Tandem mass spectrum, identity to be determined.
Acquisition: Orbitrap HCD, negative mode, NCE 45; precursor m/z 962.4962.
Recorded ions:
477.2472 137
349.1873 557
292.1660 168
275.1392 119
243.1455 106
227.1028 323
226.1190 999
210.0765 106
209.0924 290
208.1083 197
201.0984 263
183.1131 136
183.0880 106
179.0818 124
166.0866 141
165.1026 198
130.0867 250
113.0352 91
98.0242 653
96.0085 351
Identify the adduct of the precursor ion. [M-H]-
Candidate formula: C43H69N11O14
Connectivity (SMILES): CC(C)CC(NC(=O)C(CC(N)=O)NC(=O)C(CC(C)C)NC(=O)C(CC(N)=O)NC(=O)C(C)NC(=O)CNC(=O)C(CO)NC(=O)C(CC(C)C)NC(=O)C(N)Cc1ccc(O)cc1)C(=O)O
Substance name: Carcinoembryonic Antigen CEA
